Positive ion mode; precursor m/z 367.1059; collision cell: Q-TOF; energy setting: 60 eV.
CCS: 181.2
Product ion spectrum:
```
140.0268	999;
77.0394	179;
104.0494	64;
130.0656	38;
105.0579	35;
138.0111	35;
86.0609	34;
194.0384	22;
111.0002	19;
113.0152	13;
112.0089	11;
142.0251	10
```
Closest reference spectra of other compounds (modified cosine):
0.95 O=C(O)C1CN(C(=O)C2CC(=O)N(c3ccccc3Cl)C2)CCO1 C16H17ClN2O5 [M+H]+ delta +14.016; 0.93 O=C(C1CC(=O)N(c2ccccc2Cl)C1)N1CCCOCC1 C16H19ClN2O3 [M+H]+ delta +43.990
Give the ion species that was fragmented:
[M+H]+
Monoisotopic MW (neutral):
366.0982
Which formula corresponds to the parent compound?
C17H19ClN2O5
Proposed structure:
O=C(C1CC(=O)N(c2ccccc2Cl)C1)N1CCOC(CC(=O)O)C1
